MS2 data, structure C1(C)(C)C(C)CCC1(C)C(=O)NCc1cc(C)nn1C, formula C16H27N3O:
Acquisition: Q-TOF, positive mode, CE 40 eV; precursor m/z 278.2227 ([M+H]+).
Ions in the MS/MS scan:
strong (>30%): 109.0768 [C6H9N2+]
medium (5-30%): 69.0701 [C5H9+] 97.0767 [C5H9N2+] 125.1334 [C9H17+]
weak (<5%): 83.0859 [C6H11+] 278.2223 [C16H28N3O+]
Ion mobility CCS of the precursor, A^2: 171.9
